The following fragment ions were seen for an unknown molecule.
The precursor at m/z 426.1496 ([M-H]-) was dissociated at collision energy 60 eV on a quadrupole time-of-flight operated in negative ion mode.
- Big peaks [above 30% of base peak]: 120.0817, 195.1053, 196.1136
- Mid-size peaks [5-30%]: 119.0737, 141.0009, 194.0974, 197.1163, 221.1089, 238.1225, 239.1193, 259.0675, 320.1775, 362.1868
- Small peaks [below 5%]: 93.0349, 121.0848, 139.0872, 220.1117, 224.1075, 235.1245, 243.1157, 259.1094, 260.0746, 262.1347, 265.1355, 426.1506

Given [M-H]-, one obtains M = 426.1496 + 1.0073 = 427.1569 Da.
Considering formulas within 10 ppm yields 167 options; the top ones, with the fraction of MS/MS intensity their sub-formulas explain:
C13H27FN7O4PS +0.4 ppm, 100%
C22H25N3O4S +0.7 ppm, 100%
C15H25N9O2S2 -0.9 ppm, 100%
C21H23FN5O2P -1.1 ppm, 97%
C12H23F2N9O4S +1.6 ppm, 100%
Product-ion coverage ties C22H25N3O4S with C15H25N9O2S2; formula assigned as C22H25N3O4S (+0.7 ppm, RDBE 12).
Main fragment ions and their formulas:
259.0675 C14H13NO2S-, loss of C8H11N2O2
141.0009 C6H5O2S-, loss of C16H19N3O2
139.0872 C7H11N2O-, loss of C15H13NO3S
120.0817 C8H10N-, loss of C14H14N2O4S
119.0737 C8H9N-, loss of C14H15N2O4S
93.0349 C6H5O-, loss of C16H19N3O3S
It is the C22H25N3O4S compound drawn as N(c1ccc(C)c(C)c1)S(=O)(=O)c1ccc(C(=O)N2C3CCC2CC(=O)NC3)cc1.
